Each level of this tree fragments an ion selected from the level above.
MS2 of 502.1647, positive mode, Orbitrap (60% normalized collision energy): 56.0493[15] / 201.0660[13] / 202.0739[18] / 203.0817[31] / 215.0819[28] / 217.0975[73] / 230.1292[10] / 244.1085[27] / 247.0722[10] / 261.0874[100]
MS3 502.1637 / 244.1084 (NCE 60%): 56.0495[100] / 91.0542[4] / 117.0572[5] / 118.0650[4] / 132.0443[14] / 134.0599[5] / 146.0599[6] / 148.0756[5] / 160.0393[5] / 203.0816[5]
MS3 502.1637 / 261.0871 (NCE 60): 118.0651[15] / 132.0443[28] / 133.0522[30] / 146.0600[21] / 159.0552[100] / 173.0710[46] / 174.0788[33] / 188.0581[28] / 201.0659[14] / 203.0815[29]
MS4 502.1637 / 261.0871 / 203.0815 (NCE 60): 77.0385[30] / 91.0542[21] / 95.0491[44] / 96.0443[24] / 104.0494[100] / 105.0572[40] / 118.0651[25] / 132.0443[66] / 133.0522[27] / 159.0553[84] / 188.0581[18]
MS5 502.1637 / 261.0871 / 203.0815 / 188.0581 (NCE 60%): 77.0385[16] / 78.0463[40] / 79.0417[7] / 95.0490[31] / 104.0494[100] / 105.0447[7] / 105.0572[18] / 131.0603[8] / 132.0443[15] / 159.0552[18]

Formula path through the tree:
C24H28N3O7S+, minus C11H14O5S gives C13H14N3O2+
C24H28N3O7S+, minus C11H15NO3S gives C13H13N2O4+, minus C2H2O2 gives C11H11N2O2+, minus CH3 gives C10H8N2O2+
Question: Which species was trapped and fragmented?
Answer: [M+H]+
Question: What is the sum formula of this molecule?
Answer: C24H27N3O7S
Question: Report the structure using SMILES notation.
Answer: CC(C)Oc1ccc(S(=O)(=O)N2CCN(c3ccc(-c4ncco4)c(OCC(=O)O)c3)CC2)cc1
Question: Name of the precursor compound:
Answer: Asapiprant
